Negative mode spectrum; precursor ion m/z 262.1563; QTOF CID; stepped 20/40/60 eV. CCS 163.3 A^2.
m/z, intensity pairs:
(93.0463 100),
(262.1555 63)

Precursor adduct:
[M-H]-
Which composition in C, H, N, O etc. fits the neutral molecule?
C14H21N3O2
Putative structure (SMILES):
C(=O)(CN1CCCC1CCCO)Nc1cccnc1
Proposed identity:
2-[2-(3-hydroxypropyl)pyrrolidin-1-yl]-N-(pyridin-3-yl)acetamide
